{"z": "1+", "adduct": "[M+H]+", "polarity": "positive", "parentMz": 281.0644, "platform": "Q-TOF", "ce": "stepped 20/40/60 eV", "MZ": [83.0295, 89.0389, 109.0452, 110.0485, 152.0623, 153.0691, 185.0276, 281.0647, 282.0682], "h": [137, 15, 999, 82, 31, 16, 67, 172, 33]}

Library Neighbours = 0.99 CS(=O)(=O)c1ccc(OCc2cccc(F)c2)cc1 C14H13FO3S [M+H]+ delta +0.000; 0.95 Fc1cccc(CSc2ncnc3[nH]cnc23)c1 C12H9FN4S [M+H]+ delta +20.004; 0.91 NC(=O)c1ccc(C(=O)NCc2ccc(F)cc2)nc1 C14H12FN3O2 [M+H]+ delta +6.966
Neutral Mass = 280.0569
Candidate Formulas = C6H15ClF2N4O2S (-0.4 ppm), C14H13FO3S (+0.6 ppm), C9H14ClFN4OS (+3.7 ppm), C7H10F2N6O2S (+6.2 ppm), C12H13ClN4S (+7.8 ppm); 43 CHNOPSFCl formulas within 10 ppm
Formula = C14H13FO3S
Precursor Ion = C14H14FO3S+
Fragments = 185.0276 C8H9O3S+; 152.0623 C12H8+; 109.0452 C7H6F+
Rdbe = 8
Smiles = CS(=O)(=O)c1ccc(OCc2ccccc2F)cc1
